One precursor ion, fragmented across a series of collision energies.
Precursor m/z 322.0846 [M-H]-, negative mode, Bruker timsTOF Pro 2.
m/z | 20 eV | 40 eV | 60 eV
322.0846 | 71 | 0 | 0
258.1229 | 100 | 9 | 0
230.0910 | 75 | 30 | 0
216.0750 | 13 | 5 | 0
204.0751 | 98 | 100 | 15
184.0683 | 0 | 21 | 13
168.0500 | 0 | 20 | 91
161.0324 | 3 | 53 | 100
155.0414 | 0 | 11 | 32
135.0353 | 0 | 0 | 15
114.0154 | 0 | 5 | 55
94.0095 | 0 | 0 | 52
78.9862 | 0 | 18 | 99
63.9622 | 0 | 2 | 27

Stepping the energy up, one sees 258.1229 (C12H15F3N3-) lose its lead to 161.0324 (C6H4F3N2-).
Provide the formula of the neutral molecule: C12H16F3N3O2S. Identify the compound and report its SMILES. O=S1(=O)CCN(CCNc2ccc(C(F)(F)F)cn2)CC1. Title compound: 4-(2-{[5-(trifluoromethyl)pyridin-2-yl]amino}ethyl)-1lambda6-thiomorpholine-1,1-dione.
